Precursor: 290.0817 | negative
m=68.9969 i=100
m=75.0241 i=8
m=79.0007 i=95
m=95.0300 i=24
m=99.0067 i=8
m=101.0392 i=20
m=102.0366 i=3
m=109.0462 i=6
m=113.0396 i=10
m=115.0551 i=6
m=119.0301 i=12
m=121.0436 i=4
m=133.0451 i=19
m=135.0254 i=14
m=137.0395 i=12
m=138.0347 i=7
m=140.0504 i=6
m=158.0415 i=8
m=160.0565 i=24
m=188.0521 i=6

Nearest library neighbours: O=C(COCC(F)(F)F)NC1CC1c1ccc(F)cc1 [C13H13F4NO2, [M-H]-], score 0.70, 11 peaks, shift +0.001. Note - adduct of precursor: [M-H]-. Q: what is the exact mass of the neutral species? 291.0882. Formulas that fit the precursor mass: C13H13F4NO2 (+2.5 ppm), C15H14FNO4 (-5.9 ppm), C14H9N7O (+7.3 ppm), C10H17F4NO2S (-9.1 ppm); 42 CHNOPSFCl formulas within 10 ppm. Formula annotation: C13H13F4NO2. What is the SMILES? O=C(COCC(F)(F)F)NC1CC1c1cccc(F)c1. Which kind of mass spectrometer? Bruker timsTOF Pro 2. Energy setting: 60 eV. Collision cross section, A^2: 164.4.
